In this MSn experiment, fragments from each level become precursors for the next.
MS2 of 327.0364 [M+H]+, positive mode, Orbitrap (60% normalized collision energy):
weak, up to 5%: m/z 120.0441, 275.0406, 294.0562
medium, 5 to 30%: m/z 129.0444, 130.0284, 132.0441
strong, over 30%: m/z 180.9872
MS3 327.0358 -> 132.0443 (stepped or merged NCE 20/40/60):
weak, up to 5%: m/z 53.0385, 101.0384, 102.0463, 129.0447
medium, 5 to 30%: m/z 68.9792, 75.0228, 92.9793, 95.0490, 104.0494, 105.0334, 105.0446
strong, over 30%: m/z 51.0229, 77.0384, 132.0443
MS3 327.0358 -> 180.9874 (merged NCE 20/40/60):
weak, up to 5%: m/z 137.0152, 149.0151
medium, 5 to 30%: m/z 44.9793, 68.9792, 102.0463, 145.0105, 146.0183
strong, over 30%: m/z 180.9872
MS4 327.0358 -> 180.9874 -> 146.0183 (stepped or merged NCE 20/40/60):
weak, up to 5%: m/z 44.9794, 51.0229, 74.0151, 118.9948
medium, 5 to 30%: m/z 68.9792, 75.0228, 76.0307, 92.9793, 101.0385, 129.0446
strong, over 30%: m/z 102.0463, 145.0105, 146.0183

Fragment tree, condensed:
C17H12ClN2OS+ -(C8H6N2O)-> C9H6ClS+ -(Cl)-> C9H6S+
Question: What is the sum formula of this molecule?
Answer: C17H11ClN2OS
Question: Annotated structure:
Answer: O=c1nc(Cc2csc3ccc(Cl)cc23)[nH]c2ccccc12
